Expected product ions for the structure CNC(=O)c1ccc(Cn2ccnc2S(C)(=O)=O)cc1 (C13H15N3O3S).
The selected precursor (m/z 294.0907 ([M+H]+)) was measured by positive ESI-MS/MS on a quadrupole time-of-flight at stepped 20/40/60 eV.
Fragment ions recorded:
+ (below 5%) | 77.039 [C6H5+]; 119.073 [C8H9N+]; 89.038 [C7H5+]; 294.092 [C13H16N3O3S+]
++ (5-30%) | 90.047 [C7H6+]; 91.054 [C7H7+]; 107.050 [C7H7O+]; 118.042
+++ (above 30% of base peak) | 120.081 [C8H10N+]; 148.076 [C9H10NO+]
CCS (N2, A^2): 168.7
